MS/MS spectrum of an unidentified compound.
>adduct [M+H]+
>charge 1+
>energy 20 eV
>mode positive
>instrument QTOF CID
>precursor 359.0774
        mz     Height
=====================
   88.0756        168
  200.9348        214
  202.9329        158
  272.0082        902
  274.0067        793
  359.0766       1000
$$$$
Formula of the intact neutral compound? C15H20BrFN2O2
Annotated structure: CC(C)(CNC(=O)c1ccc(F)cc1Br)N1CCOCC1
Chemical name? 2-bromo-4-fluoro-N-[2-methyl-2-(morpholin-4-yl)propyl]benzamide
